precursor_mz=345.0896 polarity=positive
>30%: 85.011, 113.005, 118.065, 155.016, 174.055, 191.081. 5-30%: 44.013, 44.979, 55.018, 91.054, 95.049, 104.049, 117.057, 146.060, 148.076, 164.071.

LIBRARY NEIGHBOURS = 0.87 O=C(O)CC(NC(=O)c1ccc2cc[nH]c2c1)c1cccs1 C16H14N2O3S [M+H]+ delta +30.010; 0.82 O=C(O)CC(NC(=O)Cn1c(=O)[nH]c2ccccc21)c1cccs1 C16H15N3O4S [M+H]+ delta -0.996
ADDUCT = [M+H]+
NEUTRAL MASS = 344.0831
FORMULA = C17H16N2O4S
SMILES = O=C(O)CC(NC(=O)c1ccc2c(c1)CCC(=O)N2)c1cccs1
INSTRUMENT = Orbitrap ID-X, MSn scans merged into one pseudo-MS2
COLLISION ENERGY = merged NCE 15/20/40/60
